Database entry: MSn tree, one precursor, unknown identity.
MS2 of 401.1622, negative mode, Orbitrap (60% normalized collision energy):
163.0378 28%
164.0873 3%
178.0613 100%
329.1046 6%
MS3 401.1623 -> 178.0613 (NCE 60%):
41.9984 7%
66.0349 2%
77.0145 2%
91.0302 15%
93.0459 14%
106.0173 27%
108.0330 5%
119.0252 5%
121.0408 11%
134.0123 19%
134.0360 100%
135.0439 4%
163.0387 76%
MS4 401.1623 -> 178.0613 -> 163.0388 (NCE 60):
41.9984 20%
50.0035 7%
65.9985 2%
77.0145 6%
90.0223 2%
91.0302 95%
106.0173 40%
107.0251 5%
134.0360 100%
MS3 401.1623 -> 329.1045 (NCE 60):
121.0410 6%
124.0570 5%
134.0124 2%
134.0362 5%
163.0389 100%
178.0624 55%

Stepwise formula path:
C20H22FN4O4- -(C12H14FNO2)-> C8H8N3O2- -(CH3)-> C7H5N3O2-
C20H22FN4O4- -(CH9FO2)-> C19H13N4O2-
Which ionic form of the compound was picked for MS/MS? [M-H]-. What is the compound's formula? C20H23FN4O4. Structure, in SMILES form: COCCCn1c(C(=O)Nc2ccc(C)c(F)c2)cc2c(=O)n(C)c(=O)n(C)c21.
